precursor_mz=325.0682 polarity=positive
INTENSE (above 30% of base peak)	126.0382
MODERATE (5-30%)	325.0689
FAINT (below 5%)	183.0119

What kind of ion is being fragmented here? [M+H]+. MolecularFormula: C14H16N2O3S2. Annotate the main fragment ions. 126.0382 C6H8NS+. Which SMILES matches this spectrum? Cc1cnc(C(C)NS(=O)(=O)c2ccc3c(c2)CCO3)s1. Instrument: Bruker timsTOF Pro 2. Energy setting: 20 eV. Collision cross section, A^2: 173.2.
